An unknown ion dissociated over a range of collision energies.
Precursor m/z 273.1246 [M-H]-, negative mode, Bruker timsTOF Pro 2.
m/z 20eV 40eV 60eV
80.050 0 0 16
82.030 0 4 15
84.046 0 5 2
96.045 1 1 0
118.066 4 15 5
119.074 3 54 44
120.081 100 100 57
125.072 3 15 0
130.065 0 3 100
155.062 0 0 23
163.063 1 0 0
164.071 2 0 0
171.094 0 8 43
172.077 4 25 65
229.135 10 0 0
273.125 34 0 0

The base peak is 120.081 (C8H10N-) when the collision energy is low and 130.065 (C9H8N-) when it is high.
fragments: 130.065 C9H8N-; 125.072 C6H9N2O-; 120.081 C8H10N-; 118.066 C8H8N-; 82.030 C4H4NO-; 80.050 C5H6N-
formula: C15H18N2O3
smiles: O=C(O)c1c(C)ccc(NCc2c(C)noc2C)c1C
